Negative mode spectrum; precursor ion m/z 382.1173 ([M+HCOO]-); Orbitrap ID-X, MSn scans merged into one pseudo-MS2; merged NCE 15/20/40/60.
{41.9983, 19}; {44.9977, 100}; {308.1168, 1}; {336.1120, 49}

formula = C16H20ClN3O3
diagnostic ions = 41.9983 = cyanate
smiles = CC1CCN(C(=O)c2cc(N3CCNC3=O)ccc2Cl)CC1O
